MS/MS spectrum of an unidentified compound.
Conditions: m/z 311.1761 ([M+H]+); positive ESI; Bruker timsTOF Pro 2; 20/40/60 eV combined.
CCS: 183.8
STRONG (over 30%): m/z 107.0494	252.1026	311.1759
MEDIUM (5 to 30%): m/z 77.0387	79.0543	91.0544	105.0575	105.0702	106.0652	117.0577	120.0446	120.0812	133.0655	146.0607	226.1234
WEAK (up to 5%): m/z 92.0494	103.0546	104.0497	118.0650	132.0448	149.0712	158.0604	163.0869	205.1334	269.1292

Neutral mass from [M+H]+: 311.1761 - 1.0073 = 310.1688 Da.
10 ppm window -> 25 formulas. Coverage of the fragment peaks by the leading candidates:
C12H22N8S 0.0 ppm, 69%
C19H22N2O2 +2.2 ppm, 100%
C14H23ClN6 +5.0 ppm, 84%
Taking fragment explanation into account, C19H22N2O2 ranks highest (+2.2 ppm; RDBE 10).
So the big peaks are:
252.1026 C16H14NO2+, loss of C3H9N
146.0607 C9H8NO+, loss of C10H15NO
133.0655 C9H9O+, loss of C10H14N2O
120.0446 C7H6NO+, loss of C12H17NO
107.0494 C7H7O+, loss of C12H16N2O
106.0652 C7H8N+, loss of C12H15NO2
105.0702 C8H9+, loss of C11H14N2O2
105.0575 C7H7N+, loss of C12H16NO2
77.0387 C6H5+, loss of C13H18N2O2; phenyl
Formula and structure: C19H22N2O2; C1(CNc2ccc(C(=O)NC(C)C)cc2)Cc2ccccc2O1
